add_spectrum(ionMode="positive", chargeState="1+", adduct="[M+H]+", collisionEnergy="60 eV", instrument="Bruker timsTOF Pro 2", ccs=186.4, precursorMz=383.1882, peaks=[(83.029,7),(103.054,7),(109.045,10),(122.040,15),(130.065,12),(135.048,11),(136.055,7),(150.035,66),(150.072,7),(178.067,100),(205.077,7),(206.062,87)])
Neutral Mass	382.1805
Precursor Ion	C21H24FN4O2+
Diagnostic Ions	109.045 = fluorobenzyl
Formula	C21H23FN4O2
Groups	amide; lactam; benzene ring; pyridine; piperazine; aryl fluoride
Smiles	Cc1ccnc(N2CCN(C(=O)c3cc(N4CCCC4=O)ccc3F)CC2)c1
